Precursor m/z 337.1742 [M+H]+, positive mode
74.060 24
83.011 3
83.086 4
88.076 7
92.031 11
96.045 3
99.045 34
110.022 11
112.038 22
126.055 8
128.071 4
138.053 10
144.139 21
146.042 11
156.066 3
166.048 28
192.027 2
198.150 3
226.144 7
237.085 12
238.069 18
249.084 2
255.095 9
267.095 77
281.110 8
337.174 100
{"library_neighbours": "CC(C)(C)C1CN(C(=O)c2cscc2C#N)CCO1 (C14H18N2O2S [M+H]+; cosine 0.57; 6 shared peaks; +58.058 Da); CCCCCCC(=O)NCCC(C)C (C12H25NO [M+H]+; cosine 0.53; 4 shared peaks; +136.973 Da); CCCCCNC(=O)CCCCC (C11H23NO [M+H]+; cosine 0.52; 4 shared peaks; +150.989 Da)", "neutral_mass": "336.1661", "candidate_formulas": "C17H27ClF2O2 (+0.5 ppm), C15H23F3N2O3 (+2.5 ppm), C21H24N2S (+2.7 ppm), C13H28N4O2S2 (+4.6 ppm), C10H22ClFN10 (-9.6 ppm); 43 CHNOPSFCl formulas within 10 ppm", "formula": "C15H23F3N2O3", "smiles": "C1(C(=O)N2CCOC(C(C)(C)C)C2)CC(=O)N(CC(F)(F)F)C1", "instrument": "Bruker timsTOF Pro 2", "collision_energy": "stepped 20/40/60 eV", "ccs": "177.6"}
